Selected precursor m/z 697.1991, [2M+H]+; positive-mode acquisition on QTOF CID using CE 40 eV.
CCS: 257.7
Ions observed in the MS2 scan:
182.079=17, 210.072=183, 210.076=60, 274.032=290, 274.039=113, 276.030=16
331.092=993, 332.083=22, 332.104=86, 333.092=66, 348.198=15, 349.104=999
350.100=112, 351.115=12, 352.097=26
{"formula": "C14H18F2N2O4S", "groups": "amide; alcohol; sulfonamide; benzene ring; pyrrolidine", "smiles": "CC(O)CNS(=O)(=O)c1ccc(C(=O)N2CC(F)C(F)C2)cc1"}
